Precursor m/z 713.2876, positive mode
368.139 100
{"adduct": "[2M+Na]+", "formula": "C18H20FN3O3", "precursor_ion": "C36H40F2N6NaO6+", "fragments": "368.139 C18H20FN3NaO3+", "instrument": "Bruker timsTOF Pro 2", "collision_energy": "40 eV", "ccs": "244.9"}
